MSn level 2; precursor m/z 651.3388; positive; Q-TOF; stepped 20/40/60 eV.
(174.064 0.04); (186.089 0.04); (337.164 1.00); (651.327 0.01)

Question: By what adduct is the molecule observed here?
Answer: [2M+Na]+
Question: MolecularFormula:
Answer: C17H22N4O2
Question: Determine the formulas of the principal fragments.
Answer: 337.164 C17H22N4NaO2+; 186.089 C10H13NNaO+; 174.064 C7H9N3NaO+
Question: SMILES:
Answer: COc1cccc2c1CCN(C(=O)Nc1ccn(C(C)C)n1)C2
